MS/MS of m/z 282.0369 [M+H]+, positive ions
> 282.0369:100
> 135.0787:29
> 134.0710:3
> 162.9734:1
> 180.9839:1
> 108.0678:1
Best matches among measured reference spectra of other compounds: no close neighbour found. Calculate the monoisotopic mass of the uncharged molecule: 281.0293. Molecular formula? C11H11N3O2S2. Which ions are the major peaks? 135.0787 C7H9N3+; 134.0710 C7H8N3+. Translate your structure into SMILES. O=S(=O)(Nc1cnc(C2CC2)nc1)c1ccsc1. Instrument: Orbitrap ID-X. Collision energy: NCE 20.
